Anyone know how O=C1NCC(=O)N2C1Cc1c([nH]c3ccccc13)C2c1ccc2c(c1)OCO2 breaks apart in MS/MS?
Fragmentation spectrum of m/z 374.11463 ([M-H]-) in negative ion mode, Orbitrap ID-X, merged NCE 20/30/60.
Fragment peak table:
111.01964 [1.00][C4H3N2O2-] 374.11332 [0.85][C21H16N3O4-] 262.08641 [0.72][C17H12NO2-] 232.07598 [0.69][C16H10NO-] 234.09162 [0.12][C16H12NO-] 41.99807 [0.11][CNO-] 83.02459 [0.10][C3H3N2O-] 233.08390 [0.10] 231.06830 [0.09] 260.07083 [0.05][C17H10NO2-] 219.06838 [0.05][C15H9NO-] 187.07463 [0.04] 204.08110 [0.04][C15H10N-] 216.08173 [0.03][C16H10N-] 192.08110 [0.02][C14H10N-] 203.07396 [0.02][C15H9N-]
